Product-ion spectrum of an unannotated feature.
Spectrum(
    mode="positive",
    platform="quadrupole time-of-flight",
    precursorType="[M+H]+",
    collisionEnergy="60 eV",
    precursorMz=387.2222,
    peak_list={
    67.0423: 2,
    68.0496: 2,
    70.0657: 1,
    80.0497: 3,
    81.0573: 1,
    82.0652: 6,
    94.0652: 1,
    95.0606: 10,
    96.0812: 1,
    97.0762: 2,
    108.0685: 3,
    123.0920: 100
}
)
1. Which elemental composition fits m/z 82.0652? C5H8N+
2. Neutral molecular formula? C21H30N4OS
3. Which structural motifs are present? amide; tertiary amine; piperidine; thiophene; pyrazole
4. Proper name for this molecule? N-{6-[(3-ethyl-1-methyl-1H-pyrazol-4-yl)methyl]-6-azaspiro[2.5]octan-1-yl}-N-[(thiophen-3-yl)methyl]acetamide
5. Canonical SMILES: c1(CN2CCC3(CC2)CC3N(Cc2ccsc2)C(C)=O)cn(C)nc1CC
